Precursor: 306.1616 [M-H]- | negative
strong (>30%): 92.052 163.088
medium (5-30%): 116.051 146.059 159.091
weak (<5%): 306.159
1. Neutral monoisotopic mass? 307.1685
2. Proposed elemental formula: C19H21N3O
3. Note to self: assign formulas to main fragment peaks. 163.088 C9H11N2O-; 159.091 C10H11N2-; 92.052 C6H6N-
4. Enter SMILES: CN(CC(=O)NCCc1c[nH]c2ccccc12)c1ccccc1
5. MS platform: Bruker timsTOF Pro 2
6. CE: 40 eV
7. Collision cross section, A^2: 172.2
